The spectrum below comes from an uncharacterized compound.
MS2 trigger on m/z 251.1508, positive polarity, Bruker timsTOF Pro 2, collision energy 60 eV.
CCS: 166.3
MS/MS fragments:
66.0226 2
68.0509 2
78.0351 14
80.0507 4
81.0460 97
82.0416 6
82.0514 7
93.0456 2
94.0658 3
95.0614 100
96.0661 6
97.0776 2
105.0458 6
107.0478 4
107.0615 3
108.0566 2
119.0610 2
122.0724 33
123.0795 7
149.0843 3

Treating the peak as [M+H]+ leaves a neutral of 251.1508 - 1.0073 = 250.1435 Da.
Tolerance 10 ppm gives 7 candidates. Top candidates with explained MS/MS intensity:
C12H18N4O2 +2.2 ppm, 98%
C9H19FN4O3 -2.4 ppm, 11%
C10H23N2O3P -4.4 ppm, 22%
C11H23ClN2O2 -5.1 ppm, 13%
Best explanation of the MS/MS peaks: C12H18N4O2 (+2.2 ppm, RDBE 6).
Sub-formulas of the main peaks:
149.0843 C7H9N4+, loss of C5H10O2
122.0724 C6H8N3+, loss of C6H11NO2
105.0458 C6H5N2+, loss of C6H14N2O2
95.0614 C5H7N2+, loss of C7H12N2O2
94.0658 C6H8N+, loss of C6H11N3O2
80.0507 C5H6N+, loss of C7H13N3O2
78.0351 C5H4N+, loss of C7H15N3O2
Cleavage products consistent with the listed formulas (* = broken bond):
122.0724 *c1cc(C)nc(NC)n1
95.0614 *c1cc(C)nc(*)n1
80.0507 *NCC1(*)CCC1
Identified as CNc1nc(C)cc(C(=O)NCC2(O)CCC2)n1 (molecular formula C12H18N4O2).
